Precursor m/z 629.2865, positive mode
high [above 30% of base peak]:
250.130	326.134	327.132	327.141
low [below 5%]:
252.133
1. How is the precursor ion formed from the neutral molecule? [2M+Na]+
2. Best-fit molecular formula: C17H21NO4
3. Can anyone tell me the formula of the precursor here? C34H42N2NaO8+
4. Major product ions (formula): 326.134 C17H21NNaO4+, 252.133 C15H19NNaO+
5. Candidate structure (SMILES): COC1(C(=O)O)CCN(C(=O)C2CCc3ccccc3C2)C1
6. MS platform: Bruker timsTOF Pro 2
7. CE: 60 eV
8. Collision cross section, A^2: 227.2
